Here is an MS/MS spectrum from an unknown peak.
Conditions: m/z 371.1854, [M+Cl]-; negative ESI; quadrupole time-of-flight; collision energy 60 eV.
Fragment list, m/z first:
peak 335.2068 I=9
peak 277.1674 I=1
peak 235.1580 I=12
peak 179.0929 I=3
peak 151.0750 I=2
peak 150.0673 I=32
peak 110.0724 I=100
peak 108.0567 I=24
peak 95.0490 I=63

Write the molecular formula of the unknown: C17H28N4O3. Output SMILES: Cc1cc(NC(=O)CN2CC(C)(C)OC3(CCCOC3)C2)n(C)n1.
